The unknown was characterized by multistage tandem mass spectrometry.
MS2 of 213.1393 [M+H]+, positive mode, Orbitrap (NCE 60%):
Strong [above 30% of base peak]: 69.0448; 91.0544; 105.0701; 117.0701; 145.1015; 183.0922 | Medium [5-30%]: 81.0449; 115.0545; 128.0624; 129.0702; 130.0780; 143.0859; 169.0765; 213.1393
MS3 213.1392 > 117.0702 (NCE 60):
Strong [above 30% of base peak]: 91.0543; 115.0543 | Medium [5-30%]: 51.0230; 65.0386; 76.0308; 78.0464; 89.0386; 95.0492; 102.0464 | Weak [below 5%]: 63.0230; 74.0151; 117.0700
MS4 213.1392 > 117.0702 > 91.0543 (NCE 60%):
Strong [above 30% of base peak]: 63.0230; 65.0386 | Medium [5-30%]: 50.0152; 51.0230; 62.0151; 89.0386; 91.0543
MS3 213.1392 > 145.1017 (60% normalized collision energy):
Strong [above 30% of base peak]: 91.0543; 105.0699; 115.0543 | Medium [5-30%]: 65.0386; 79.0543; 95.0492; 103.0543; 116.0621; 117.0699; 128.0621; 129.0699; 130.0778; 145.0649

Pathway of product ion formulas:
C14H17N2+ -(C5H8N2)-> C9H9+ -(C2H2)-> C7H7+
C14H17N2+ -(C3H4N2)-> C11H13+
What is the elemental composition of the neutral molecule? C14H16N2
Name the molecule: Atipamezole
Deduced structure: CCC1(c2cnc[nH]2)Cc2ccccc2C1
